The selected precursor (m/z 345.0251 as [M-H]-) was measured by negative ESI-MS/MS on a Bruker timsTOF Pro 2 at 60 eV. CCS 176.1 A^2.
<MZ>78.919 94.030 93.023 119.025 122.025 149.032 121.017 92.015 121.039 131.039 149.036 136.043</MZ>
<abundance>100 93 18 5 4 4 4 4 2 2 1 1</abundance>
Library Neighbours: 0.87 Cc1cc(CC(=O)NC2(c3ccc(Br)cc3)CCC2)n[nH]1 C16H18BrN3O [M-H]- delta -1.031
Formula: C16H15BrN2O2
Fragments: 122.025 C6H4NO2-; 119.025 C6H3N2O-; 94.030 C5H4NO-; 93.023 C5H3NO-; 78.919 Br-
Smiles: O=C(c1cccnc1O)N1CC(Cc2ccc(Br)cc2)C1
